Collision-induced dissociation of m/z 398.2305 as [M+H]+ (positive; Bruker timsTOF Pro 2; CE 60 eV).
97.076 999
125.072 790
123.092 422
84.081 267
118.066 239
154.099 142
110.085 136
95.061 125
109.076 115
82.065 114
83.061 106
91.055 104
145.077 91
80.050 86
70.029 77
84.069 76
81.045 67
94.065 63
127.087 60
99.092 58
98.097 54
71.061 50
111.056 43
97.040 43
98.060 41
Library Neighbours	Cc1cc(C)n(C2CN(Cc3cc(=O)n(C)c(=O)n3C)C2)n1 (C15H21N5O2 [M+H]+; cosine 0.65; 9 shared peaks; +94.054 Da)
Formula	C20H27N7O2
Smiles	Cc1ccc(-c2nnn(CC(=O)N3CCN(CC(=O)N4CCCC4)CC3)n2)cc1
